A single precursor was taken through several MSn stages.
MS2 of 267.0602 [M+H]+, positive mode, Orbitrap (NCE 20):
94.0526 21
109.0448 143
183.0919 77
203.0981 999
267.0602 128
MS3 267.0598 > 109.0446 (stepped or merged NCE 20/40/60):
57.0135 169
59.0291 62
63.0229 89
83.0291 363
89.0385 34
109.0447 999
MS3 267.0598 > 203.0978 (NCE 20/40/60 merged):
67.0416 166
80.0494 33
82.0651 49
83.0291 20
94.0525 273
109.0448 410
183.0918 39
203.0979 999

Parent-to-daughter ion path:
C12H12FN2O2S+ -(C5H6N2O2S)-> C7H6F+
Q: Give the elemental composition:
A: C12H11FN2O2S
Q: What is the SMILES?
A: N(c1cccnc1)S(=O)(=O)Cc1ccc(F)cc1
Q: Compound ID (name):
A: 1-(4-fluorophenyl)-N-(pyridin-3-yl)methanesulfonamide
